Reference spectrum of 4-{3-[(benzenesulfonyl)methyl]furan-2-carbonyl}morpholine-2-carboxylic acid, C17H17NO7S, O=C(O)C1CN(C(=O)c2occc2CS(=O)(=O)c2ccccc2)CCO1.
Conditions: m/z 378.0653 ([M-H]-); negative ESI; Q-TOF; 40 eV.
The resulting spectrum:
strong (>30%): 141.001 [C6H5O2S-] 290.050 [C14H12NO4S-]
medium (5-30%): 196.076 221.028 [C11H9O3S-]
weak (<5%): 77.040 [C6H5-] 150.055 [C8H8NO2-] 157.065 260.038 [C13H10NO3S-]
CCS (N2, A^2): 176.0
